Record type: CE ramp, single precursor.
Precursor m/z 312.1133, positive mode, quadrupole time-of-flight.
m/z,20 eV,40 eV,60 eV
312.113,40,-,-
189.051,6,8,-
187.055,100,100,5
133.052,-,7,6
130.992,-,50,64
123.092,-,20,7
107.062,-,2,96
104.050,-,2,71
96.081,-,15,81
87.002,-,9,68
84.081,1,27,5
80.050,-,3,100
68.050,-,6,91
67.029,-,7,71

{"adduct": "[M+H]+", "formula": "C12H17N5O3S", "smiles": "CC(C)Cn1cnc(S(=O)(=O)Nc2noc(C3CC3)n2)c1"}
